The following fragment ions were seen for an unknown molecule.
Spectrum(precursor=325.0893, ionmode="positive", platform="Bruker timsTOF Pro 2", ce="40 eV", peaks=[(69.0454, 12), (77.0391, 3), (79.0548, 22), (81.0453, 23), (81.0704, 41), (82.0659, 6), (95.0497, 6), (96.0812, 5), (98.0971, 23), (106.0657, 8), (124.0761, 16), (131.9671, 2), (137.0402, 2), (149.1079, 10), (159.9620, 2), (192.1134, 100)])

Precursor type [M+H]+; M(neutral) = 325.0893 - 1.0073 = 324.0820 Da.
Formula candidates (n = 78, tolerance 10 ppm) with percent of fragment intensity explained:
C12H16N6OS2 -2.1 ppm, 100%
C14H17ClN4OS +2.7 ppm, 100%
C9H17N4O7P -4.5 ppm, 100%
C14H17ClN4OS or C12H16N6OS2? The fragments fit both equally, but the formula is C14H17ClN4OS (+2.7 ppm, RDBE 8).
My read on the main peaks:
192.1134 C10H14N3O+, loss of C4H4ClNS
124.0761 C7H10NO+, loss of C7H8ClN3S
98.0971 C6H12N+, loss of C8H6ClN3OS
81.0704 C6H9+, loss of C8H9ClN4OS
81.0453 C4H5N2+, loss of C10H13ClN2OS
79.0548 C6H7+, loss of C8H11ClN4OS
69.0454 C3H5N2+, loss of C11H13ClN2OS
Answer: C14H17ClN4OS, O=C(Nc1ccsc1Cl)N1CCC(Cn2cccn2)CC1
